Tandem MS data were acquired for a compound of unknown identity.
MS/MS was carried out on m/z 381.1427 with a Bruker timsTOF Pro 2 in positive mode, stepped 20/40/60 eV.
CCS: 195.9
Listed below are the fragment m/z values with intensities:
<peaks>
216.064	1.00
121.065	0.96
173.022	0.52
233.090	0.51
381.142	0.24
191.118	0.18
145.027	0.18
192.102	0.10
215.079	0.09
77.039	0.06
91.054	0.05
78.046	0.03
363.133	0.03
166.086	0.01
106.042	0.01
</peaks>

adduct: [M+H]+
formula: C19H19F3N2O3
smiles: c1cc(C(=O)NCCNC(=O)Cc2ccc(OC)cc2)ccc1C(F)(F)F
